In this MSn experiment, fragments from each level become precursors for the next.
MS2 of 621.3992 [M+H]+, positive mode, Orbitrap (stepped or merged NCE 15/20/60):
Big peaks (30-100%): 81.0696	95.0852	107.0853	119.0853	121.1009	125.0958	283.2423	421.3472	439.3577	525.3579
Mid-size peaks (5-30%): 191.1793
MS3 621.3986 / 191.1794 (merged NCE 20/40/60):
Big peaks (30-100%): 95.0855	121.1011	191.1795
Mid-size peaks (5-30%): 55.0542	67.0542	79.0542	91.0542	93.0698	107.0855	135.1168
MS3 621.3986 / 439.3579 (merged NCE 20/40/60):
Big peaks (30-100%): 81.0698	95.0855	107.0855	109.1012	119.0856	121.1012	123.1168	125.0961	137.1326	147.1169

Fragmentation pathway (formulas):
C35H57O9+, minus C21H34O9 gives C14H23+
C35H57O9+, minus C5H10O7 gives C30H47O2+
FORMULA: C35H56O9
SMILES: C=C(C)C(O)CCC(C)(O)C1(O)CCC2(C)C1C(OC(C)=O)CC1C3(C)CCC(OC(=O)CC(=O)O)C(C)(C)C3CCC12C
REPORTED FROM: Betula pendula
